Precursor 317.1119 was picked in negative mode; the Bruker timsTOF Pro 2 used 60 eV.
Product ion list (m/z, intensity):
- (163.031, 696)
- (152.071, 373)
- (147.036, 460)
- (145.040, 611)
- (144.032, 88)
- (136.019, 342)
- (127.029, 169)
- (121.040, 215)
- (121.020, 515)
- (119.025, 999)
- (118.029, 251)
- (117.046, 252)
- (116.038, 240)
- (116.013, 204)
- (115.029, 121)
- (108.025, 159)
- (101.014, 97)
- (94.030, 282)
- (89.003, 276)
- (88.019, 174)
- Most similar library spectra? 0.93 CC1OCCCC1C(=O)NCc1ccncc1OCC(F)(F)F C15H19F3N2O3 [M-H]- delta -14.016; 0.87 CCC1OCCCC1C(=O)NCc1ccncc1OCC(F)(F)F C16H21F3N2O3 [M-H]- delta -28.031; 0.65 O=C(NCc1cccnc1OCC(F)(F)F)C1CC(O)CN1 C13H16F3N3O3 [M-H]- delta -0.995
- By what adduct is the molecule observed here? [M-H]-
- Formulas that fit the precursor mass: C14H17F3N2O3 (+0.2 ppm), C7H17F3N8OS (-2.0 ppm), C14H23ClN2O2S (+7.2 ppm); 55 CHNOPSFCl formulas within 10 ppm
- what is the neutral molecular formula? C14H17F3N2O3
- Peak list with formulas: 163.031 C8H4FN2O-, 145.040 C8H5N2O-, 119.025 C6H3N2O-
- Output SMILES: O=C(NCc1ccncc1OCC(F)(F)F)C1CCCOC1
